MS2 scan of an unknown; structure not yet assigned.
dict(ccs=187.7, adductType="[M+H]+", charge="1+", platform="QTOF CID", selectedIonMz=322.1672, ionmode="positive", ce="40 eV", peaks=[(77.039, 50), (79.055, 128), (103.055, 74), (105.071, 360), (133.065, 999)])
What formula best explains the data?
C18H19N5O
Suggested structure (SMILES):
n1cc(N2CCN(C(=O)c3ccc(CC)cc3)CC2)ncc1C#N
